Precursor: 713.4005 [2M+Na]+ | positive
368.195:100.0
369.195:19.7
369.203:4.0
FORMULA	C19H27N3O3
GROUPS	amide, tertiary amine, benzene ring, pyrrolidine
SMILES	NC(=O)C1(CNC(=O)C2CCCN2Cc2ccccc2)CCOCC1
INSTRUMENT	Bruker timsTOF Pro 2
COLLISION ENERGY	40 eV
CCS	266.8
